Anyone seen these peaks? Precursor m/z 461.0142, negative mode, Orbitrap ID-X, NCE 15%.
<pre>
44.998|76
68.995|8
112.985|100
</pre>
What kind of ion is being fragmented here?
[M+HCOO]-
Neutral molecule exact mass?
416.0164
Best-fit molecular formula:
C17H15Cl2FN2O3S
Predicted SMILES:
O=C(c1cccc(F)c1)N1CCN(S(=O)(=O)c2ccc(Cl)c(Cl)c2)CC1
